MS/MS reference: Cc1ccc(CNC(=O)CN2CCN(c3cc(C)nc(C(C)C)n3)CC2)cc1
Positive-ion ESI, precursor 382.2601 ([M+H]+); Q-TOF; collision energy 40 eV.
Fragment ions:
m=82.065 h=0.05; m=105.070 h=0.30; m=152.119 h=0.12; m=164.118 h=0.05; m=178.135 h=1.00; m=204.150 h=0.35; m=233.177 h=0.22; m=382.261 h=0.36
CCS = 209.6
